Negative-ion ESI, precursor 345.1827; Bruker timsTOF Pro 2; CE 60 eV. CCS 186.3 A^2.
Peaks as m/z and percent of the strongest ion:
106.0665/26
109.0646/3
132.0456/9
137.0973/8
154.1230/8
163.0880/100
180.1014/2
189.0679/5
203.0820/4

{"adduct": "[M-H]-", "formula": "C19H26N2O4", "precursor_ion": "C19H25N2O4-", "groups": "carboxylic acid; amide; benzene ring", "smiles": "CNC(=O)c1ccc(C)c(NC(=O)CC2(CC(=O)O)CCCCC2)c1"}
